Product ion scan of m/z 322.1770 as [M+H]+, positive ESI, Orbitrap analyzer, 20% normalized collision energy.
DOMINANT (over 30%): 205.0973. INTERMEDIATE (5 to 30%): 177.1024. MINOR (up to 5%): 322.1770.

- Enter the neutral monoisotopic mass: 321.1689
- What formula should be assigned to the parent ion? C16H24N3O4+
- Which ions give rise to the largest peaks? 205.0973 C11H13N2O2+; 177.1024 C10H13N2O+
- Annotate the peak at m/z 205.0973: C11H13N2O2+
- Neutral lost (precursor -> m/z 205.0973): C5H11NO2
- Which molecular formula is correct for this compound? C16H23N3O4
- Total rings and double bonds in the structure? 7
- Which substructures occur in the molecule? carboxylic acid; amide
- Putative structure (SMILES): CC(C)C(NC(=O)Cn1nc2c(cc1=O)CCCCC2)C(=O)O
